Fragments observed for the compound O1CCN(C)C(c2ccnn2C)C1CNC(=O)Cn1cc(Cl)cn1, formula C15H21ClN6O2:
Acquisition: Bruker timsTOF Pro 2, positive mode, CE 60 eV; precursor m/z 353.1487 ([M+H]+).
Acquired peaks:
tall [above 30% of base peak]	112.0762 [C6H10NO+]	115.0061 [C4H4ClN2+]	125.0714 [C6H9N2O+]
medium [5-30%]	79.0297 [C4H3N2+]	80.0501 [C5H6N+]	82.0659 [C5H8N+]	83.0607 [C4H7N2+]	86.0605 [C4H8NO+]	87.9955	94.0656 [C6H8N+]	95.0608 [C5H7N2+]	96.0683 [C5H8N2+]	109.0766 [C6H9N2+]	121.0766 [C7H9N2+]	137.0713 [C7H9N2O+]
short [below 5%]	123.0923 [C7H11N2+]
